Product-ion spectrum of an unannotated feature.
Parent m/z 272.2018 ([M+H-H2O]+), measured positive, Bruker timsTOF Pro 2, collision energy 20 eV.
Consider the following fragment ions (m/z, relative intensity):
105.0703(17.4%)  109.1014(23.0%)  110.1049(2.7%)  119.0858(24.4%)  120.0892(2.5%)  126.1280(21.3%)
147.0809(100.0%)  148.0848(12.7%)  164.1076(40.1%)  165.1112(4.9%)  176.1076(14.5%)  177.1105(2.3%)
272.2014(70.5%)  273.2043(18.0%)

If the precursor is [M+H-H2O]+, then M = 272.2018 + 17.0033 = 289.2051 Da.
Got 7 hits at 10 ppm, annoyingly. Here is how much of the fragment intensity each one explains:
C15H28FNO3 -0.8 ppm, 16%
C18H27NO2 +3.1 ppm, 85%
C11H24FN7O +8.5 ppm, 30%
The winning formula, C18H27NO2, shows a +3.1 ppm deviation and RDBE 6.
Key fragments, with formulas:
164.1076 C10H14NO+, loss of C8H12
147.0809 C10H11O+, loss of C8H15N
126.1280 C8H16N+, loss of C10H10O
119.0858 C9H11+, loss of C9H15NO
109.1014 C8H13+, loss of C10H13NO
Interpreted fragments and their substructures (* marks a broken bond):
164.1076 *NC(=O)CCc1ccc(C)cc1
147.0809 *C(=O)CCc1ccc(C)cc1
126.1280 *NCC1(C)CCCCC1*
119.0858 *CCc1ccc(C)cc1
The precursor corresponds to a C18H27NO2 species with structure Cc1ccc(CCC(=O)NCC2(C)CCCCC2O)cc1.
